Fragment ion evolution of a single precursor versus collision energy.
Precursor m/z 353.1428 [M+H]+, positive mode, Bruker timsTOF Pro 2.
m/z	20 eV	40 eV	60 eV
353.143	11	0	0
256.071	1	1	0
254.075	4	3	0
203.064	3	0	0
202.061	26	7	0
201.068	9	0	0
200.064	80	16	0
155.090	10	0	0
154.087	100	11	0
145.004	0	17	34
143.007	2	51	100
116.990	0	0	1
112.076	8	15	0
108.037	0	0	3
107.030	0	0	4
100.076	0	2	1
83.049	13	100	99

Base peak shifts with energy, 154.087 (C8H12NO2+) first, then 143.007 (C7H5ClF+) at the top of the ramp.
What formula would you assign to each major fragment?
200.064 C10H12ClFN+, 154.087 C8H12NO2+, 143.007 C7H5ClF+, 112.076 C6H10NO+, 83.049 C5H7O+
Deduce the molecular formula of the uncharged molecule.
C18H22ClFN2O2
Identify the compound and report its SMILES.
CC1CC1C(=O)NCCC(=O)N(Cc1c(F)cccc1Cl)C1CC1
